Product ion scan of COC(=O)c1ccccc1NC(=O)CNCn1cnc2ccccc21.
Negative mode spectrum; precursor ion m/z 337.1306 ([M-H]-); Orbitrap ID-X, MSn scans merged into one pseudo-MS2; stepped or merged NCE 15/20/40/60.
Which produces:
- above 30% of base peak: 91.043 [C6H5N-] 92.051 [C6H6N-] 130.054 [C8H6N2-] 131.061 [C8H7N2-] 150.056 [C8H8NO2-] 158.072 [C9H8N3-]
- 5-30%: 44.998 [CHO2-] 90.035 [C6H4N-] 120.045 [C7H6NO-] 135.033 [C7H5NO2-] 136.040 [C7H6NO2-] 142.041 175.051 [C9H7N2O2-] 186.067 [C10H8N3O-] 305.104 [C17H13N4O2-]
